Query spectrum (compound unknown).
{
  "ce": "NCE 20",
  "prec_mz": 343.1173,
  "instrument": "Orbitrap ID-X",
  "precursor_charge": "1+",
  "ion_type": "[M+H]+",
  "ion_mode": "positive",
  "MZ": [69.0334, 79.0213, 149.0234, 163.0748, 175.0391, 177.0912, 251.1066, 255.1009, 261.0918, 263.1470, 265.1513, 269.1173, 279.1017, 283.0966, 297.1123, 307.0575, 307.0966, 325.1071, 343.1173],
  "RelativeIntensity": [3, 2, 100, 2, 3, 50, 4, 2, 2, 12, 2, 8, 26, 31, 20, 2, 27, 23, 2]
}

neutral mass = 342.1103
fragments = 283.0966 C17H15O4+, 177.0912 C11H13O2+, 149.0234 C8H5O3+
formula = C19H18O6
class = Benzenoids / Tetralins
smiles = CC1CC(=O)C2=C(C1)C1OC1C1(O)C2C(=O)c2cccc(O)c2C1O
main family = Streptomycetaceae
